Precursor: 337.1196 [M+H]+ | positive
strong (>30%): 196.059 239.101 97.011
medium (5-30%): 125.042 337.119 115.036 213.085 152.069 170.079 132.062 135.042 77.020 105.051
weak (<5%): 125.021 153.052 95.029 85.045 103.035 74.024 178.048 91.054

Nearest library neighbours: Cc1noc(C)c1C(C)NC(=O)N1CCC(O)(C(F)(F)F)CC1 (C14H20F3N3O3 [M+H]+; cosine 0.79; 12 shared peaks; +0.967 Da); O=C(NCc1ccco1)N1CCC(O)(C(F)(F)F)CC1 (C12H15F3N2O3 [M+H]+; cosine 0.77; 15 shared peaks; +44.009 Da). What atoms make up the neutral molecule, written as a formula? C14H19F3N2O2S. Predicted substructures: alcohol, urea, piperidine, thiophene, trifluoromethyl. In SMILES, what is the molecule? CC(Cc1cccs1)NC(=O)N1CCC(O)(C(F)(F)F)CC1. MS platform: Bruker timsTOF Pro 2. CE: 20/40/60 eV combined. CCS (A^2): 169.6.
